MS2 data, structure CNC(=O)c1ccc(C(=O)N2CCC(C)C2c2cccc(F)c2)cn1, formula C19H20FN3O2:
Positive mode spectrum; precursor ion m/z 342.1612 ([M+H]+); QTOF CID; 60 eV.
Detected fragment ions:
78.034   9 [C5H4N+], 109.045   89 [C7H6F+], 115.055   17 [C9H7+], 118.053   8 [C7H6N2+]
121.045   8 [C8H6F+], 123.061   30 [C8H8F+], 133.045   14 [C9H6F+], 134.053   10 [C9H7F+]
135.061   100 [C9H8F+], 145.045   20 [C10H6F+], 146.050   16, 147.060   11 [C10H8F+]
148.068   26 [C10H9F+], 149.076   17 [C10H10F+], 161.077   15 [C11H10F+], 163.091   74 [C11H12F+]
172.056   11 [C11H7FN+], 178.103   66 [C11H13FN+]
CCS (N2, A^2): 180.7
